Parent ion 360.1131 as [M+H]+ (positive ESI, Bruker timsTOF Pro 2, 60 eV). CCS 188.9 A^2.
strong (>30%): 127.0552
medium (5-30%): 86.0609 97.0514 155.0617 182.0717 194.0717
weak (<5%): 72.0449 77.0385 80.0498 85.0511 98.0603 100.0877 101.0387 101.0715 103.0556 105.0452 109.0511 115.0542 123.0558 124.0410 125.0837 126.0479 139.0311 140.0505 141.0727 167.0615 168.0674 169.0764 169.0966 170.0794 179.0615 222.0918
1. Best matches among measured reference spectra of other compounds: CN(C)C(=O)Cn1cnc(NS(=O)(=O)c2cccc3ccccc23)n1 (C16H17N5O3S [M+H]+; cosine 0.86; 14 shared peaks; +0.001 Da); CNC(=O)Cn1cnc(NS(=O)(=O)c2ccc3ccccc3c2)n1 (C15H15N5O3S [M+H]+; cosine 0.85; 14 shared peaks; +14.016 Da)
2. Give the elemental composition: C16H17N5O3S
3. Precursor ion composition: C16H18N5O3S+
4. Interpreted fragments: 127.0552 C10H7+, 126.0479 C10H6+, 97.0514 C3H5N4+, 86.0609 C4H8NO+, 72.0449 C3H6NO+
5. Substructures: amide, sulfonamide, benzene ring
6. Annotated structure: CN(C)C(=O)Cn1cnc(NS(=O)(=O)c2ccc3ccccc3c2)n1
